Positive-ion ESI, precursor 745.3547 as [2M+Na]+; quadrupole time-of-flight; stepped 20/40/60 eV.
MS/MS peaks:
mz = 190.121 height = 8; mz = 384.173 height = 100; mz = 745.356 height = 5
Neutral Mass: 361.1824
Formula: C19H27N3O2S
Precursor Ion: C38H54N6NaO4S2+
Groups: urea; thiazole
Smiles: O=C(Nc1nc2c(s1)CCCCC2)N1CC2(CCC2)C1C1CCCO1
